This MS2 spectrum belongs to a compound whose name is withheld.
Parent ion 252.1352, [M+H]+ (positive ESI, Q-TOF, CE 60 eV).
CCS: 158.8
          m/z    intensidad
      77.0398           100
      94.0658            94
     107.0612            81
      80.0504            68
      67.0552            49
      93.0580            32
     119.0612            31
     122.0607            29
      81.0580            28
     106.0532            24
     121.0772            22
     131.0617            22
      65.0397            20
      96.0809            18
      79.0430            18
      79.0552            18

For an [M+H]+ ion, the uncharged species has mass 252.1352 - 1.0073 = 251.1279 Da.
Q: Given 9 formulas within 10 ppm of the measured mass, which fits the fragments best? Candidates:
C12H17N3O3 +3.7 ppm, 100%
C10H14FN7 -6.2 ppm, 100%
C12H17F4N -7.1 ppm, 53%
Although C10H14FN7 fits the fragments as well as C12H17N3O3 does, the formula is C12H17N3O3 (+3.7 ppm, RDBE 6).
Major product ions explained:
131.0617 C8H7N2+, loss of C4H11NO3
121.0772 C7H9N2+, loss of C5H9NO3
119.0612 C7H7N2+, loss of C5H11NO3
107.0612 C6H7N2+, loss of C6H11NO3
106.0532 C6H6N2+, loss of C6H12NO3
Everything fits CC(C)c1ncncc1C(=O)N(C)C(C)C(=O)O, a C12H17N3O3 molecule.
